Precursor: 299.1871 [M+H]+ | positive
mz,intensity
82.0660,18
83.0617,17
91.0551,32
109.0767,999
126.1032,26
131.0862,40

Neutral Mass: 298.1794
Candidate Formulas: C9H24ClFN8 (+0.6 ppm), C17H22N4O (+1.6 ppm), C17H30S2 (+3.1 ppm), C11H24F2N4O3 (-6.1 ppm); 18 CHNOPSFCl formulas within 10 ppm
Formula: C17H22N4O
Fragments: 131.0862 C10H11+, 109.0767 C6H9N2+, 91.0551 C7H7+
Diagnostic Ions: 91.0551 = benzyl/tropylium
Smiles: CC(NC(=O)NCC1CC1c1ccccc1)c1ccn(C)n1
Instrument: Bruker timsTOF Pro 2
Collision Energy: stepped 20/40/60 eV
Ccs: 171.9
